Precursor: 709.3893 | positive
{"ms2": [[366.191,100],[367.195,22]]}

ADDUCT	[2M+Na]+
NEUTRAL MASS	343.2008
FORMULA	C18H25N5O2
FRAGMENTS	366.191 C18H25N5NaO2+
INSTRUMENT	Bruker timsTOF Pro 2
COLLISION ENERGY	20 eV
CCS	271.9
